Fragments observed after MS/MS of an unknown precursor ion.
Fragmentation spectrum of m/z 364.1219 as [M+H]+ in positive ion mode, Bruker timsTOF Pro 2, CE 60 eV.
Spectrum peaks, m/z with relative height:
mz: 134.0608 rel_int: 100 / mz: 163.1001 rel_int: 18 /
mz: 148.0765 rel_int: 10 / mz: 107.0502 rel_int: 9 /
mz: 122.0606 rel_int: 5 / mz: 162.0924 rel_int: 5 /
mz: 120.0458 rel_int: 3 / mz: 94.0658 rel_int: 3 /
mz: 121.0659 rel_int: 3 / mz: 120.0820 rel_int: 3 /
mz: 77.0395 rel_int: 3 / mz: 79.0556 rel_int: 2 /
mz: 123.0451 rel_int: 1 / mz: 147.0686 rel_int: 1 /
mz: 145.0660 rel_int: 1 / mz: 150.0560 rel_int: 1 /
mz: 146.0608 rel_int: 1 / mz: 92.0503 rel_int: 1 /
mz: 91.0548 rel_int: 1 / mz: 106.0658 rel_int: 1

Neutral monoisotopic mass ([M+H]+): 364.1219 - 1.0073 = 363.1146 Da
Elemental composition C18H21NO5S (+1.6 ppm, RDBE 9), picked from 94 formulas within 10 ppm.
Annotated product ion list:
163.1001 C10H13NO+, loss of C8H9O4S
162.0924 C10H12NO+, loss of C8H10O4S
148.0765 C9H10NO+, loss of C9H12O4S
134.0608 C8H8NO+, loss of C10H14O4S
122.0606 C7H8NO+, loss of C11H14O4S
120.0458 C7H6NO+, loss of C11H16O4S
107.0502 C7H7O+, loss of C11H15NO4S
Annotated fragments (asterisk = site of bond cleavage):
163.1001 *N1CC(C)Oc2cc(C)ccc21
162.0924 *N1CC(C)Oc2cc(C)ccc21
Solution: 4-(2,5-dimethoxybenzenesulfonyl)-2,7-dimethyl-3,4-dihydro-2H-1,4-benzoxazine (C18H21NO5S), SMILES COc1ccc(OC)c(S(=O)(=O)N2CC(C)Oc3cc(C)ccc32)c1.
Alternative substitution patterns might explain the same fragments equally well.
